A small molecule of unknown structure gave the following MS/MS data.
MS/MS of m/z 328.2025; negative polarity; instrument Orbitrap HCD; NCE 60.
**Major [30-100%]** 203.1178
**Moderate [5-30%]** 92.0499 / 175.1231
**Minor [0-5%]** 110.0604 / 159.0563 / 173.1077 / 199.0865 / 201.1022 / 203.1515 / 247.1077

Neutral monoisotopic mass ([M-H]-): 328.2025 + 1.0073 = 329.2098 Da
Mass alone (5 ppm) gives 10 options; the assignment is C19H27N3O2, error -1.7 ppm, RDBE 8.
Main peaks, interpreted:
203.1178 C12H15N2O-, loss of C7H11NO
175.1231 C11H15N2-, loss of C8H11NO2
92.0499 C6H6N-, loss of C13H20N2O2
Identified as N-cyclohexyl-N'-[3-(1-piperidinylcarbonyl)phenyl]urea (C19H27N3O2); SMILES: O=C(Nc1cccc(C(=O)N2CCCCC2)c1)NC1CCCCC1
